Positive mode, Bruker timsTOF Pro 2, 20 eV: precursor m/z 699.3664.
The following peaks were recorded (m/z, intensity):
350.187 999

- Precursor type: [2M+H]+
- Formula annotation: C21H23N3O2
- SMILES: N(C(=O)C(C)(C)C)c1cc(NC(=O)c2cccc3cc[nH]c23)ccc1C
